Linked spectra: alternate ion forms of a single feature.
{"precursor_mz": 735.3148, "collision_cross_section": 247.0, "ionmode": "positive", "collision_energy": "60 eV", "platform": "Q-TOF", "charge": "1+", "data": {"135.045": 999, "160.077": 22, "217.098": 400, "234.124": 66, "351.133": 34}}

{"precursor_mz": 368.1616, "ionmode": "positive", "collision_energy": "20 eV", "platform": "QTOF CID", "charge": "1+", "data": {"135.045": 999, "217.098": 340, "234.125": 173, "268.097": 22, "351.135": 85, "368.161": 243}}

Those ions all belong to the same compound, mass 367.1538 from 735.3148 as [2M+H]+; 367.1543 from 368.1616 as [M+H]+.
Candidate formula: C20H21N3O4. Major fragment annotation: from the [M+H]+ precursor, 351.135 C20H19N2O4+, 234.125 C12H16N3O2+, 217.098 C12H13N2O2+, 135.045 C8H7O2+. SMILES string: Cc1ccc(O)c(C(=O)NCc2ccc(C(=O)N3CCNC(=O)C3)cc2)c1.
